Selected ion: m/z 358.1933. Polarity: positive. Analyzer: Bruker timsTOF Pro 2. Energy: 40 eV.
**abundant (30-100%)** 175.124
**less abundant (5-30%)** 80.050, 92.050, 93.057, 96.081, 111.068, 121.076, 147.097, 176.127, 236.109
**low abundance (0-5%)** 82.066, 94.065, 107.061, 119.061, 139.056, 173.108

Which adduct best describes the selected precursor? [M+H]+
Calculated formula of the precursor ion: C20H25FN3O2+
What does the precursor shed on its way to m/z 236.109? C7H10N2
Top-ranked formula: C20H24FN3O2
Index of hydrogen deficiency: 10
SMILES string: Cc1ccc(F)c(OCC(=O)NC2CCN(Cc3ccncc3)CC2)c1
